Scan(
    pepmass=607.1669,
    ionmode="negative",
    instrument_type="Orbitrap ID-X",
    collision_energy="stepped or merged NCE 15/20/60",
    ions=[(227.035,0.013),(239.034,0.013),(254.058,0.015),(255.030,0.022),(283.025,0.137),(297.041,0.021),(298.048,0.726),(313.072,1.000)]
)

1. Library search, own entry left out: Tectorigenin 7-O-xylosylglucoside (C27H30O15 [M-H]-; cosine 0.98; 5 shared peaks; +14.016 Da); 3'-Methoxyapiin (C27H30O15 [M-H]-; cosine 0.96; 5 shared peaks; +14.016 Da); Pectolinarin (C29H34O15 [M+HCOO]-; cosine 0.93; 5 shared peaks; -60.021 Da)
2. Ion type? [M-H]-
3. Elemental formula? C28H32O15
4. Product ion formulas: 313.072 C17H13O6-; 298.048 C16H10O6-
5. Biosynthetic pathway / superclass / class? Shikimates and Phenylpropanoids; Isoflavonoids
6. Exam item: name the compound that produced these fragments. Kakkalide
7. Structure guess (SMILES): COc1ccc(-c2coc3cc(OC4OC(COC5OCC(O)C(O)C5O)C(O)C(O)C4O)c(OC)c(O)c3c2=O)cc1
8. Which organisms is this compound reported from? Pueraria montana
